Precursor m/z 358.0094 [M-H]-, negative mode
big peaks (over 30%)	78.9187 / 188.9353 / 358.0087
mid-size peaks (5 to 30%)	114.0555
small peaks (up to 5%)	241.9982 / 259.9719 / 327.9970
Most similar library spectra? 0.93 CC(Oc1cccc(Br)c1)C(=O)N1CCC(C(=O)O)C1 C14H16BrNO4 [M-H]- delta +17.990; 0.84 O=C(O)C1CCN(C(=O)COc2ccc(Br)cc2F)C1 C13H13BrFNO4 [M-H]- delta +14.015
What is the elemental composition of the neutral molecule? C14H15BrFNO4
Identify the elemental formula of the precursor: C14H14BrFNO4-
Which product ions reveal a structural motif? 78.9187 = bromide
Q: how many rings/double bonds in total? 7
Connectivity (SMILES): CC(Oc1ccc(F)cc1Br)C(=O)N1CCC(C(=O)O)C1
Instrument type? Bruker timsTOF Pro 2
Collision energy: 20/40/60 eV combined
CCS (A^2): 181.4
